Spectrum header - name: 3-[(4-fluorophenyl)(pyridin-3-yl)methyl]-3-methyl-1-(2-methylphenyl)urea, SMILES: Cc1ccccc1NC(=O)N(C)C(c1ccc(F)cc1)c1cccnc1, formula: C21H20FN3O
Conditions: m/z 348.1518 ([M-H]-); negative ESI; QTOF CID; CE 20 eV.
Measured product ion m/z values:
# MZ  int  annotation
78.036  20
95.031  5  C6H4F-
116.051  2  C8H6N-
119.062  24  C7H7N2-
120.025  3
132.046  8  C8H6NO-
136.057  100  C8H7FN-
215.100  32  C13H12FN2-
348.153  96  C21H19FN3O-
